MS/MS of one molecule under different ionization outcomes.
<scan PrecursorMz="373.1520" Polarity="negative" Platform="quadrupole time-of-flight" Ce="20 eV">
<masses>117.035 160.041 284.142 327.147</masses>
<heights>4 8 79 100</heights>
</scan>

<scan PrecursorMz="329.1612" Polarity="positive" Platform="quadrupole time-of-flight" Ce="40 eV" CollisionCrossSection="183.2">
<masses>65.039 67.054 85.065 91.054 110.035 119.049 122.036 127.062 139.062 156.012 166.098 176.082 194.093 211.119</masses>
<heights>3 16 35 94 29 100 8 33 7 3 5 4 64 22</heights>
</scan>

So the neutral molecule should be 328.1538 from 373.1520 as [M+HCOO]-; 328.1539 from 329.1612 as [M+H]+.
- Formula: C17H20N4O3
- Annotate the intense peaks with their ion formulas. from the [M+HCOO]- precursor, 327.147 C17H19N4O3-; 284.142 C16H18N3O2-; 160.041 C9H6NO2-; 117.035 C8H5O-
- Report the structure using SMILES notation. c1ccc2c(c1)OCC2NC(=O)Nc1cnn(CC2CCCO2)c1
